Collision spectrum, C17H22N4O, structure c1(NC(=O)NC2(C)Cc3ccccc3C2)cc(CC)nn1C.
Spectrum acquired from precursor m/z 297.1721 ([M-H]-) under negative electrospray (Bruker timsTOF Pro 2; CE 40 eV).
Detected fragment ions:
```
* 109.0647=68%
* 122.0726=9% [C6H8N3-]
* 124.0883=100% [C6H10N3-]
```
CCS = 182.8
